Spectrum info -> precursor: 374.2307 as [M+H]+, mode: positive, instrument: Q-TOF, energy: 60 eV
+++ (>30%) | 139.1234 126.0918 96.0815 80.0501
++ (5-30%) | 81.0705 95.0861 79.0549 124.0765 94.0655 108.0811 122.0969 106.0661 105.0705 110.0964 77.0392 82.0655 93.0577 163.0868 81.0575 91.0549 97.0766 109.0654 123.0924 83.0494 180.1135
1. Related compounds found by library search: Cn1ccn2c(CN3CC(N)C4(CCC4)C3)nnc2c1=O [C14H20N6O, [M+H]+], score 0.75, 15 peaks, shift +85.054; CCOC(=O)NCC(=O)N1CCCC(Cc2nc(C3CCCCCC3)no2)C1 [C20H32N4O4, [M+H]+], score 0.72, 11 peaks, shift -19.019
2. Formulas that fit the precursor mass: C18H27N7O2 (+2.1 ppm), C16H32N5O3P (-2.3 ppm), C14H33ClFN5O3 (-5.8 ppm); 38 CHNOPSFCl formulas within 10 ppm
3. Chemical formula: C18H27N7O2
4. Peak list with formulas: 139.1234 C8H15N2+; 126.0918 C7H12NO+; 124.0765 C7H10NO+; 96.0815 C6H10N+; 95.0861 C7H11+; 81.0705 C6H9+; 80.0501 C5H6N+; 79.0549 C6H7+
5. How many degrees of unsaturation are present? 9
6. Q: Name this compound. 1-{3-[(3-cycloheptyl-1,2,4-oxadiazol-5-yl)methyl]piperidin-1-yl}-2-(1H-1,2,3,4-tetrazol-1-yl)ethan-1-one
7. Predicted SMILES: C1CCCC(c2noc(CC3CCCN(C(=O)Cn4cnnn4)C3)n2)CC1
